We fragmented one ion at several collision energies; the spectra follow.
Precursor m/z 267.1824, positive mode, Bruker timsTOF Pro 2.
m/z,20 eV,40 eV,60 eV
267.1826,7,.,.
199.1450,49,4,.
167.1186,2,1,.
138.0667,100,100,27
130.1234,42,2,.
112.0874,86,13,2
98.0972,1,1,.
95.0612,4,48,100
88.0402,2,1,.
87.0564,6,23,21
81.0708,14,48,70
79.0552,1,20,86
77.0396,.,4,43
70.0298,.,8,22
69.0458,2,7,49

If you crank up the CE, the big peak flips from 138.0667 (C6H8N3O+) to 95.0612 (C5H7N2+).
Question: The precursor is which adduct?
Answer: [M+H]+
Question: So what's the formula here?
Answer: C13H22N4O2
Question: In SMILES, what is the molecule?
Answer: COCC1(CNC(=O)NCCn2cccn2)CCC1
